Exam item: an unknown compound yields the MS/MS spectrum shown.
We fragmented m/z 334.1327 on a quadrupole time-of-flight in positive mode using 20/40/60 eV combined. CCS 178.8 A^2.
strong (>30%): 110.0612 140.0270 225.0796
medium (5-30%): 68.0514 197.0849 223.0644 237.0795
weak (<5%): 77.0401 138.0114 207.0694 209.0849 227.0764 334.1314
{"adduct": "[M+H]+", "neutral_mass": "333.1244", "precursor_ion": "C17H21ClN3O2+", "fragments": "237.0795 C12H14ClN2O+, 225.0796 C11H14ClN2O+, 223.0644 C11H12ClN2O+, 197.0849 C10H14ClN2+, 140.0270 C7H7ClN+, 138.0114 C7H5ClN+, 110.0612 C6H8NO+, 68.0514 C4H6N+", "diagnostic_ions": "77.0401 = phenyl", "formula": "C17H20ClN3O2", "rdbe": "9", "groups": "lactam; tertiary amine; benzene ring; aryl chloride", "smiles": "Cc1noc(C)c1CN(C)C1CCN(c2ccccc2Cl)C1=O"}
